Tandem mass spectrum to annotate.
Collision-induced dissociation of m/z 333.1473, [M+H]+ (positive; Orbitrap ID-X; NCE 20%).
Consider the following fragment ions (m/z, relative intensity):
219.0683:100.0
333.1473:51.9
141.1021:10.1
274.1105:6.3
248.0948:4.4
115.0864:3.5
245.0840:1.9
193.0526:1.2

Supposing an [M+H]+ ion, M works out to 333.1473 - 1.0073 = 332.1400 Da.
30 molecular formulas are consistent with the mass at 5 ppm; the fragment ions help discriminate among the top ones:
C16H21N4O2P -0.6 ppm, 100%
C15H17FN6O2 +1.0 ppm, 100%
C17H21ClN4O -1.1 ppm, 100%
C14H24N2O5S -1.7 ppm, 100%
C18H16N6O +4.4 ppm, 100%
Tie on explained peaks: C17H21ClN4O vs C18H16N6O. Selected C17H21ClN4O at -1.1 ppm, RDBE 9.
Fragment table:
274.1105 C15H17ClN3+, loss of C2H5NO
248.0948 C13H15ClN3+, loss of C4H7NO
219.0683 C12H12ClN2+, loss of C5H10N2O
141.1021 C7H13N2O+, loss of C10H9ClN2
115.0864 C5H11N2O+, loss of C12H11ClN2
Substructure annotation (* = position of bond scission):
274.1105 *CN1CCN(c2ccc3ccc(Cl)c(C)c3n2)CC1
248.0948 *c1c(Cl)ccc2ccc(N3CCN(*)CC3)nc12
141.1021 *CCN(CC*)CC(=O)NC
Record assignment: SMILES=CNC(=O)CN1CCN(c2ccc3ccc(Cl)c(C)c3n2)CC1; formula=C17H21ClN4O
